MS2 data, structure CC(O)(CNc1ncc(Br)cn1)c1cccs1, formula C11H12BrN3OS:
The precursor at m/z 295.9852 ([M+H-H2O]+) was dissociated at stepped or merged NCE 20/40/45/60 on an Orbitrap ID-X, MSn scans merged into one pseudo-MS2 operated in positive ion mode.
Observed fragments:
44.9792 (18)
77.0384 (7)
79.0539 (24)
123.0260 (42) (C7H7S+)
187.0324 (8)
188.0401 (14)
197.9659 (18) (C6H5BrN3+)
211.9816 (8) (C7H7BrN3+)
252.9425 (9)
266.9583 (7) (C10H8BrN2S+)
295.9848 (100) (C11H11BrN3S+)
